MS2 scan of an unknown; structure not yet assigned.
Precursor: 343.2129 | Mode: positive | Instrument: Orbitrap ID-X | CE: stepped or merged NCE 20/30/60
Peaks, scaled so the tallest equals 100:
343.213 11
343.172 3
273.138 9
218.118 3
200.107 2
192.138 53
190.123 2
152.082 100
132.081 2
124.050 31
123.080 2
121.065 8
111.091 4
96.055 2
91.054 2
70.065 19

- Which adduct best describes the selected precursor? [M+H]+
- How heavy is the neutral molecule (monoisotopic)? 342.2056
- Proposed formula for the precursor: C19H27N4O2+
- Fragment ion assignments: 192.138 C12H18NO+; 152.082 C7H10N3O+; 124.050 C5H6N3O+; 121.065 C8H9O+; 111.091 C6H11N2+; 70.065 C4H8N+
- Label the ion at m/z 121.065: C8H9O+
- Which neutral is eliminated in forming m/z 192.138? C7H9N3O
- Signature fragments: 70.065 = pyrrolinium (proline/pyrrolidine immonium)
- Anyone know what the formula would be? C19H26N4O2
- How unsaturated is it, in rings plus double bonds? 9
- Predicted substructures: methoxy, urea, benzene ring, pyrrolidine, pyrazole
- Output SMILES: CCc1cc(NC(=O)N2CCCC2Cc2cccc(OC)c2)n(C)n1
